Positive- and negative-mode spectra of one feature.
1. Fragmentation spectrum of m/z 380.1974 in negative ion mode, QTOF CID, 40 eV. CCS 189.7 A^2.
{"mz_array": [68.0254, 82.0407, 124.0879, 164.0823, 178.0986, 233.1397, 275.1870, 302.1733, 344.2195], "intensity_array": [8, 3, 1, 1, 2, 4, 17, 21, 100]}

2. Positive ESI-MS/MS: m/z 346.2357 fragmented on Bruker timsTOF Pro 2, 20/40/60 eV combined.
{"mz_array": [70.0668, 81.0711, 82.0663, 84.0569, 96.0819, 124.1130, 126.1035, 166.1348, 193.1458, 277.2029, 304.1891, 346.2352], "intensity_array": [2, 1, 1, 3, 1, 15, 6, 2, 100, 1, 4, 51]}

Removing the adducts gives 345.2280 from 380.1974 as [M+Cl]-, 345.2284 from 346.2357 as [M+H]+.
1. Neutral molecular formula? C17H27N7O
2. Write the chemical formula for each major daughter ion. from the [M+H]+ precursor, 304.1891 C14H22N7O+, 193.1458 C10H17N4+, 126.1035 C6H12N3+, 124.1130 C8H14N+
3. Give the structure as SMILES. CC(C(=O)Nc1ccnn1C(C)C)N1CCCC(Cn2cncn2)C1
